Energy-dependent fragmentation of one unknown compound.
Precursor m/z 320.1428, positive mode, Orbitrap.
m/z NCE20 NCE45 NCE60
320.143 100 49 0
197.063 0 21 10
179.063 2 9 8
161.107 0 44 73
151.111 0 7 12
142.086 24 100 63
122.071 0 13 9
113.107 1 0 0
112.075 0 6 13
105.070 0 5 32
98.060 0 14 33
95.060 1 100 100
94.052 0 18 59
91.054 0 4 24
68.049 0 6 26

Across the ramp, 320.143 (C16H22N3O2S+) is the base peak at the low end and 95.060 (C5H7N2+) at the high end.
1. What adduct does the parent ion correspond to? [M+H]+
2. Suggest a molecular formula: C16H21N3O2S
3. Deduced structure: CC(C)(C)c1ccc(S(=O)(=O)N2CCc3nc[nH]c3C2)cc1
